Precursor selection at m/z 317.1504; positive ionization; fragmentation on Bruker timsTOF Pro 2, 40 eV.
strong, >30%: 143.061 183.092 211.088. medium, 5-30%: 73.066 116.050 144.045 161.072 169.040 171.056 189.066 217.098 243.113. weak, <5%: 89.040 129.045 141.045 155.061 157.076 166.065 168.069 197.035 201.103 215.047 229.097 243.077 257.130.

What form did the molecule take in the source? [M+H]+
Note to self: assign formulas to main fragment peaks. 211.088 C13H11N2O+, 189.066 C10H9N2O2+, 183.092 C12H11N2+, 169.040 C10H5N2O+, 143.061 C9H7N2+
Peak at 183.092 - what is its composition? C12H11N2+
What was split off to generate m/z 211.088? C4H10O3
Predicted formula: C17H20N2O4
Substructures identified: ester, amide, methoxy, benzene ring, pyridine
Give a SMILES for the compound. CCOC(=O)c1cc(NC(=O)C(CC)OC)c2ccccc2n1
State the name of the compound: ethyl 4-(2-methoxybutanamido)quinoline-2-carboxylate
